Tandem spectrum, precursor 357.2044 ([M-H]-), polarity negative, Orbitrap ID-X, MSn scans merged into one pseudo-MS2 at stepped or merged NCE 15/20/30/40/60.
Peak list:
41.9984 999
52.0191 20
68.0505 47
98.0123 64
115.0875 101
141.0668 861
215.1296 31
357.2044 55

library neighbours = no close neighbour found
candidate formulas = C18H26N6O2 (-0.1 ppm), C20H29F3O2 (-0.8 ppm), C10H30N8O4S (+1.7 ppm); 18 CHNOPSFCl formulas within 5 ppm
formula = C18H26N6O2
fragments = 141.0668 C6H9N2O2-; 115.0875 C5H11N2O-; 41.9984 CNO-
diagnostic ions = 41.9984 = cyanate
smiles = CCCc1c(NC(=O)NC(CCC)C(N)=O)cnn1-c1cc(C)ccn1
